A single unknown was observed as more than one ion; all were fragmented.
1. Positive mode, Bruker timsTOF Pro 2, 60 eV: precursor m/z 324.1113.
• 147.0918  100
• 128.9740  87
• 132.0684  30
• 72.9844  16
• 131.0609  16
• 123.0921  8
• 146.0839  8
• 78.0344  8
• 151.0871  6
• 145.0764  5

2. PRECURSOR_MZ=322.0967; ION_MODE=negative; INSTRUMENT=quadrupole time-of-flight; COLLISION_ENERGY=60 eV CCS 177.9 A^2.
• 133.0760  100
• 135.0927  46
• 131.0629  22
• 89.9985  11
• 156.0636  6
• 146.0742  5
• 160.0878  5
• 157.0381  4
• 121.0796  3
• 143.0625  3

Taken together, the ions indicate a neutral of 323.1040 from 324.1113 as [M+H]+, 323.1040 from 322.0967 as [M-H]-.
Formula: C15H18ClN3O3
Fragments: from the [M-H]- precursor, 160.0878 C9H10N3-, 135.0927 C8H11N2-, 133.0760 C8H9N2-, 89.9985 C5NO-
Smiles: COC1CC(c2nc(C)c(C)[nH]2)N(C(=O)c2ccc(Cl)o2)C1
Name: 2-[(2S,4R)-1-(5-chlorofuran-2-carbonyl)-4-methoxypyrrolidin-2-yl]-4,5-dimethyl-1H-imidazole
